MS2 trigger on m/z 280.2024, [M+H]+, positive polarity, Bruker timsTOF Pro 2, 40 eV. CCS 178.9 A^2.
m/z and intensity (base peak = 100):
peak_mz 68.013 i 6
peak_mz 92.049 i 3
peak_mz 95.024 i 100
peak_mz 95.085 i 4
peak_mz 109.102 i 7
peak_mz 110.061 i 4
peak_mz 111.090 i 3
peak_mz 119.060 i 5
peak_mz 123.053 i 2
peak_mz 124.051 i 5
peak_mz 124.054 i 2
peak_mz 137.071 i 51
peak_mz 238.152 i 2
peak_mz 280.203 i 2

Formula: C15H25N3O2
Groups: amide; alcohol; pyrazole
Smiles: CCCn1cc(C(=O)NCC2(O)CCCC2(C)C)cn1
